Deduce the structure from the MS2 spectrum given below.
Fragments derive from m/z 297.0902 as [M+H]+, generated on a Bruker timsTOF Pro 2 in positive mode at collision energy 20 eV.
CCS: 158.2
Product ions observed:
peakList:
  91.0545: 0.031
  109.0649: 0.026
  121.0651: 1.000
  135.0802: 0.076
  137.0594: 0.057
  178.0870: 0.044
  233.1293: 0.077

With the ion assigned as [M+H]+, the free molecule has mass 297.0902 - 1.0073 = 296.0829.
The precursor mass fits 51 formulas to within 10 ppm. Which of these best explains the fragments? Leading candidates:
C13H16N2O4S -0.5 ppm, 100%
C8H17ClN6O2S +2.4 ppm, 100%
C11H21O5PS -6.1 ppm, 97%
Tie-break: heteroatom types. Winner C13H16N2O4S (-0.5 ppm, RDBE 7); runner-up C8H17ClN6O2S needs more element kinds.
Observed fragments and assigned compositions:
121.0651 C8H9O+, loss of C5H8N2O3S
91.0545 C7H7+, loss of C6H10N2O4S; benzyl/tropylium
Everything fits 3-ethyl-5-{[(3-methoxyphenyl)methanesulfonyl]methyl}-1,2,4-oxadiazole, C13H16N2O4S, SMILES CCc1noc(CS(=O)(=O)Cc2cccc(OC)c2)n1.
